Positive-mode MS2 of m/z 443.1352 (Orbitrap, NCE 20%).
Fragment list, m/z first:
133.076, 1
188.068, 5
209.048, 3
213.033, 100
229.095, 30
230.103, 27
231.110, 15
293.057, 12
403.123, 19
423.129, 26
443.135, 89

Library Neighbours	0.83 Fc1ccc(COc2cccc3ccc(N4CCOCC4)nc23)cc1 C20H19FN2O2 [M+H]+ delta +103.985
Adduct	[M+H]+
Formula	C19H21F3N4O3S
Precursor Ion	C19H22F3N4O3S+
Fragments	423.129 C19H21F2N4O3S+, 403.123 C19H20FN4O3S+, 231.110 C11H14F3N2+, 229.095 C11H12F3N2+, 213.033 C8H9N2O3S+
Smiles	O=C1NCCCn2cc(S(=O)(=O)N3CCN(c4cccc(C(F)(F)F)c4)CC3)cc21
Name	8-({4-[3-(TRIFLUOROMETHYL)PHENYL]PIPERAZIN-1-YL}SULFONYL)-1H,2H,3H,4H,5H-PYRROLO[1,2-A][1,4]DIAZEPIN-1-ONE
